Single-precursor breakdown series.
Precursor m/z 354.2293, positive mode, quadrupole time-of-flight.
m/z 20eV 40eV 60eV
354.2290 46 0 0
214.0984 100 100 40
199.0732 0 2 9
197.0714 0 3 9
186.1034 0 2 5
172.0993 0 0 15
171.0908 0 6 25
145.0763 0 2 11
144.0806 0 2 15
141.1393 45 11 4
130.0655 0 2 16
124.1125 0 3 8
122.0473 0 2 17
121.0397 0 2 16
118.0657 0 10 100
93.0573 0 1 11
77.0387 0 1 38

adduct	[M+H]+
fragments	214.0984 C12H12N3O+; 172.0993 C11H12N2+; 171.0908 C11H11N2+; 141.1393 C8H17N2+; 121.0397 C6H5N2O+; 93.0573 C6H7N+; 77.0387 C6H5+
formula	C20H27N5O
smiles	Cc1nn(-c2ccccc2)c(C)c1NC(=O)N1CC2CCCN2CC1C
name	N-(3,5-dimethyl-1-phenyl-1H-pyrazol-4-yl)-3-methyl-octahydropyrrolo[1,2-a]pyrazine-2-carboxamide
